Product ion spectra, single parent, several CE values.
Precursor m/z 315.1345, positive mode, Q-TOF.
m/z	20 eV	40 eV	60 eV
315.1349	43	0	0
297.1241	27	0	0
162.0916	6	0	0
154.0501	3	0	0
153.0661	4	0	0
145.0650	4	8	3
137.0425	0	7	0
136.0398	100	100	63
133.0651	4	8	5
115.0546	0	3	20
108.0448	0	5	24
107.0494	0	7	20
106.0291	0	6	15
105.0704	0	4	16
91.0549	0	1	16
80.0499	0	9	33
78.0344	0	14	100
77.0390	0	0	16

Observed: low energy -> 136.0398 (C7H6NO2+) base peak; high energy -> 78.0344 (C5H4N+) base peak.
ADDUCT	[M+H]+
FRAGMENTS	297.1241 C17H17N2O3+; 136.0398 C7H6NO2+; 115.0546 C9H7+; 108.0448 C6H6NO+; 107.0494 C7H7O+; 106.0291 C6H4NO+; 105.0704 C8H9+; 91.0549 C7H7+
FORMULA	C17H18N2O4
SMILES	COc1ncccc1C(=O)NC1(CO)COc2ccccc2C1
